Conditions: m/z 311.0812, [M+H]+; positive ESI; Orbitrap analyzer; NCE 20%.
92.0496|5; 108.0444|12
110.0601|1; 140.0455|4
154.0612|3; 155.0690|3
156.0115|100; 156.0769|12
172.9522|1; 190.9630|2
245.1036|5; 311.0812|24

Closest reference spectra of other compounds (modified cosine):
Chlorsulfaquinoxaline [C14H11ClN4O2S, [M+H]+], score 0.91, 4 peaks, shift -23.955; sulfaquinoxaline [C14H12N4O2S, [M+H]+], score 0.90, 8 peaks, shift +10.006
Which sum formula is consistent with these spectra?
C12H14N4O4S
Canonical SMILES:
COc1ncnc(NS(=O)(=O)c2ccc(N)cc2)c1OC
Compound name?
Sulfadoxine
